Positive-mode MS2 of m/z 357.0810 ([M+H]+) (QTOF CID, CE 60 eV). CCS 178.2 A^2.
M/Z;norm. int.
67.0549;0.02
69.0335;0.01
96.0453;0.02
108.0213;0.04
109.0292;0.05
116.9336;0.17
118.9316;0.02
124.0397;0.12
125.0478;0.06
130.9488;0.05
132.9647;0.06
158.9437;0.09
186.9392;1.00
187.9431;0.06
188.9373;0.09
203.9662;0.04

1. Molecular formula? C15H21BrN2O3
2. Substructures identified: amide, alcohol, tertiary amine, pyrrolidine, furan, aryl bromide
3. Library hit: 5-bromo-N-[(1R,2S)-2-(3-hydroxypyrrolidin-1-yl)cyclopentyl]-2-methylfuran-3-carboxamide
4. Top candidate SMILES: C1(N2CCC(O)C2)CCCC1NC(=O)c1cc(Br)oc1C
